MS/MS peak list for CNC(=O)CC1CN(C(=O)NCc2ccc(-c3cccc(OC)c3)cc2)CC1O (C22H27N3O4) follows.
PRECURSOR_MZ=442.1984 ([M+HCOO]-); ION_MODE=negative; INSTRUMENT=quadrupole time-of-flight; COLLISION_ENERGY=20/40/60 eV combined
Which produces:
- BIG PEAKS [over 30%]: 157.098 [C7H13N2O2-]	396.193 [C22H26N3O4-]
- MID-SIZE PEAKS [5 to 30%]: 139.088 [C7H11N2O-]	155.082 [C7H11N2O2-]
- SMALL PEAKS [up to 5%]: 442.198	203.104
CCS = 224.2
